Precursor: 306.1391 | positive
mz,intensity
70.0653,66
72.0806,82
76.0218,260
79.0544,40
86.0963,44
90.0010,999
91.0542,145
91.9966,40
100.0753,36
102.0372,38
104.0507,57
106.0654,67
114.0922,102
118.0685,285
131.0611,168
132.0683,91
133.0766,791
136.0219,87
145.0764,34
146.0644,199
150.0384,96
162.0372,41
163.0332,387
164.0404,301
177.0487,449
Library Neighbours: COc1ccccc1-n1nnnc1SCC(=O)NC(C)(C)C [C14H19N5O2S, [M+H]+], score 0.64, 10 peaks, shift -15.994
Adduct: [M+H]+
Candidate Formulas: C14H19N5OS (+2.6 ppm), C13H24ClN3OS (-3.4 ppm), C8H21F2N5O3S (-4.9 ppm); 28 CHNOPSFCl formulas within 10 ppm
Formula: C14H19N5OS
Fragments: 146.0644 C6H12NOS+, 118.0685 C5H12NS+, 114.0922 C6H12NO+, 91.0542 C7H7+, 90.0010 C2H4NOS+, 86.0963 C5H12N+, 72.0806 C4H10N+, 70.0653 C4H8N+
Groups: amide; thioether; benzene ring
Smiles: CCC(C)NC(=O)CSc1nnnn1-c1ccc(C)cc1
Instrument: Bruker timsTOF Pro 2
Collision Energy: 40 eV
Ccs: 174.4
